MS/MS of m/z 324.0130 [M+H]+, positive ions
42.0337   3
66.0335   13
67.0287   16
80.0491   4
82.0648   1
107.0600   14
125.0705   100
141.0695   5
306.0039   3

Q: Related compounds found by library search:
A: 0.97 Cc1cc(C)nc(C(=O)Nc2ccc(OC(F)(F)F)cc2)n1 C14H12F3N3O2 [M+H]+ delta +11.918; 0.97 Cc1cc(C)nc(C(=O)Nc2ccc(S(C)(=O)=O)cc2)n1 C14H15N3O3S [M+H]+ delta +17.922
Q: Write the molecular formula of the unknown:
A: C13H11BrFN3O
Q: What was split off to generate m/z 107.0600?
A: C7H5BrFNO
Q: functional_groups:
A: amide, benzene ring, pyrimidine, aryl fluoride, aryl bromide
Q: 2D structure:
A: c1(C)cc(C)nc(C(=O)Nc2ccc(Br)cc2F)n1
Q: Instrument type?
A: Orbitrap ID-X
Q: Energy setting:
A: NCE 60
